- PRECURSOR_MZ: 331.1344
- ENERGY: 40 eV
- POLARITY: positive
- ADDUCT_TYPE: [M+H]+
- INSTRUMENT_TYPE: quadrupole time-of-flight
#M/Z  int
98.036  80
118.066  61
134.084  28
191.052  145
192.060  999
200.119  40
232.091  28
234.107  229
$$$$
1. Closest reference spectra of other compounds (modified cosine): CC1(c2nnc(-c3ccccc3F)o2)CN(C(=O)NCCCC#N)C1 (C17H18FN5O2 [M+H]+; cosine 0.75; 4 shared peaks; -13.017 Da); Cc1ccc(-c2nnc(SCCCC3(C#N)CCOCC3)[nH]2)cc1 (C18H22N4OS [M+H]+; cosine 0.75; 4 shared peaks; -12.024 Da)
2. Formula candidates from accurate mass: C15H18N6OS (+2.6 ppm), C14H29Cl2O2P (-3.3 ppm), C10H18F4N6S (+6.5 ppm), C16H19N4O2P (+7.8 ppm); 62 CHNOPSFCl formulas within 10 ppm
3. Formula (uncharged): C15H18N6OS
4. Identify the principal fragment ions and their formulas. 234.107 C12H16N3S+, 200.119 C12H14N3+, 192.060 C9H10N3S+, 98.036 C3H4N3O+
5. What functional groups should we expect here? thioether, benzene ring
6. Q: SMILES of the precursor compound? CCCn1c(SCc2nc(=O)[nH][nH]2)nnc1-c1cccc(C)c1
7. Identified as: 5-({[5-(3-methylphenyl)-4-propyl-4H-1,2,4-triazol-3-yl]sulfanyl}methyl)-2,3-dihydro-1H-1,2,4-triazol-3-one
